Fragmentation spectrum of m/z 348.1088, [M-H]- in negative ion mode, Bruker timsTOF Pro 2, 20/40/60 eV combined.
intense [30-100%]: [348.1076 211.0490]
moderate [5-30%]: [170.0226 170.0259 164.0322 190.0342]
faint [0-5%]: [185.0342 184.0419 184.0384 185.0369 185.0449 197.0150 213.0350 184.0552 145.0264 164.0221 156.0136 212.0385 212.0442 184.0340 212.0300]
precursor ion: C16H13F3N5O-
formula: C16H14F3N5O
smiles: Cn1cc(N2CCC(Nc3ccc(C(F)(F)F)cc3C#N)C2=O)cn1
